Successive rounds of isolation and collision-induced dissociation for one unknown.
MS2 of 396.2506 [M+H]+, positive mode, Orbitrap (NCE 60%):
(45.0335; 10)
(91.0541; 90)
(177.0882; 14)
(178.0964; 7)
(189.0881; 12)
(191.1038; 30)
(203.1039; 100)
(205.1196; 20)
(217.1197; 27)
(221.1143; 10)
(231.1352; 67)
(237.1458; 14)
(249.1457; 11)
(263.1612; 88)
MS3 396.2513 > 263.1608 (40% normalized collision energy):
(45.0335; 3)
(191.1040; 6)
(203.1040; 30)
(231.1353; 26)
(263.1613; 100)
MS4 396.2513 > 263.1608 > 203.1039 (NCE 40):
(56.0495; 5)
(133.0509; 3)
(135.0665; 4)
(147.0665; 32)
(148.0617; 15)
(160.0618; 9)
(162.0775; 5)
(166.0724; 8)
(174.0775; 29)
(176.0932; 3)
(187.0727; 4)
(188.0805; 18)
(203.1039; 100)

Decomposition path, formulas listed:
C21H30N7O+ -(C9H11N)-> C12H19N6O+ -(C3H8O)-> C9H11N6+
FORMULA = C21H29N7O
SMILES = COCCCNc1nc(N2CCN(Cc3ccccc3)CC2)nc2c1cnn2C
